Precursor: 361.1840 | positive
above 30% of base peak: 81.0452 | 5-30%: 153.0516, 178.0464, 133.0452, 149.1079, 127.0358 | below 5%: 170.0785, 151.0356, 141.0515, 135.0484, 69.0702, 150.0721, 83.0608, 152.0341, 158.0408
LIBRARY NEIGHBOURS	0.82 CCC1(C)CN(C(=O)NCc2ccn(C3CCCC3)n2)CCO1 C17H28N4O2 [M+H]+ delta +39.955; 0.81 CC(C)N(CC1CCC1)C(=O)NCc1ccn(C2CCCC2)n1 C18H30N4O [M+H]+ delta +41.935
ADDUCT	[M+H]+
FORMULA	C19H22F2N4O
NAME	N-[(1-cyclopentyl-1H-pyrazol-3-yl)methyl]-5,7-difluoro-1,2,3,4-tetrahydroisoquinoline-2-carboxamide
SMILES	O=C(NCc1ccn(C2CCCC2)n1)N1CCc2c(F)cc(F)cc2C1
INSTRUMENT	Bruker timsTOF Pro 2
COLLISION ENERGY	60 eV
CCS	187.1
